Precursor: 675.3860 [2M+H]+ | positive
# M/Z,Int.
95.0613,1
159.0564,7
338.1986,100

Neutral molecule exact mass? 337.1903. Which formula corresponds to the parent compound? C19H23N5O. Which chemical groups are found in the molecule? amide, benzene ring, pyrrolidine, imidazole, pyrazole. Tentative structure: Cn1cc(C2CN(C(=O)c3ccc4c(c3)ncn4C)CC2(C)C)cn1. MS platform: Bruker timsTOF Pro 2. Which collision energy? 20/40/60 eV combined. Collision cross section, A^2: 268.2.
